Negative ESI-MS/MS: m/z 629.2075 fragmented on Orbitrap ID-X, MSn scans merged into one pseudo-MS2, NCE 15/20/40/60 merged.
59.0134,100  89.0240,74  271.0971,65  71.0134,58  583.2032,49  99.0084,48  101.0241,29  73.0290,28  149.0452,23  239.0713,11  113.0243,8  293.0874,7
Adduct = [M+HCOO]-
Formula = C27H36O14
Fragments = 583.2032 C27H35O14-; 271.0971 C16H15O4-; 101.0241 C4H5O3-; 99.0084 C4H3O3-; 89.0240 C3H5O3-; 73.0290 C3H5O2-; 71.0134 C3H3O2-; 59.0134 C2H3O2-
Class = Organoheterocyclic compounds / Benzopyrans
Smiles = COc1c2c(cc3oc(C)cc(=O)c13)OC(C(C)(C)OC1OC(COC3OCC(O)(CO)C3O)C(O)C(O)C1O)C2
